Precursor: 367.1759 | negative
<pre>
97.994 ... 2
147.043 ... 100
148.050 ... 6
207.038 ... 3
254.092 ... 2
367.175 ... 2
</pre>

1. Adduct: [M-H]-
2. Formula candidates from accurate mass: C18H23F3N4O (+2.1 ppm), C12H25FN6O6 (+3.3 ppm), C20H24N4O3 (-4.5 ppm); 32 CHNOPSFCl formulas within 5 ppm
3. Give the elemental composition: C20H24N4O3
4. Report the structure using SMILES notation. CC(C)(C)NC(=O)COc1ccc(CNc2ccc3[nH]c(=O)[nH]c3c2)cc1
5. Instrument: Orbitrap ID-X
6. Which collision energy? NCE 30%
